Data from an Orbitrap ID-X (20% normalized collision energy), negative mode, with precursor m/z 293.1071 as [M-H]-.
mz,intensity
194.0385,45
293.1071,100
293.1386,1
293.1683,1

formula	C13H18N4O2S
precursor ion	C13H17N4O2S-
smiles	CCCC(N)C(=O)N(C)Cc1nc(=O)c2sccc2[nH]1
